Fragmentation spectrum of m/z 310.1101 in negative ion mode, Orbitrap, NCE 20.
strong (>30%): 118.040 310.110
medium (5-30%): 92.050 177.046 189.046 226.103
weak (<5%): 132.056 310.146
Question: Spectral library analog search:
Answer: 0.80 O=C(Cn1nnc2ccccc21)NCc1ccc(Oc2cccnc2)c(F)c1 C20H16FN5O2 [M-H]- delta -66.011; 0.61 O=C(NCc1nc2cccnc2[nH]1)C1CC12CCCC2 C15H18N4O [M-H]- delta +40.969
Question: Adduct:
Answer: [M-H]-
Question: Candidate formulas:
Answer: C16H14FN5O (-2.8 ppm), C11H17N7O2S (+3.0 ppm), C13H23F2NOS2 (-4.9 ppm); 19 CHNOPSFCl formulas within 5 ppm
Question: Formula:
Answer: C16H14FN5O
Question: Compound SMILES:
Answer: c12ccccc1nn(CC(=O)NN=C(C)c1ccc(F)cc1)n2
